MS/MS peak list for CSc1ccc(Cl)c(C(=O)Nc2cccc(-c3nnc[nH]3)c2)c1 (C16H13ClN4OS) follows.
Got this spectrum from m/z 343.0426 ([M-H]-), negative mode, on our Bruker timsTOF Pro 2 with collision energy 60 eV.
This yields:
185.048(100%)
142.041(17%) "C8H4N3-"
157.040(8%)
237.026(6%)
232.050(4%)
235.031(4%)
263.026(3%)
291.034(3%) "C15H7N4OS-"
CCS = 172.7
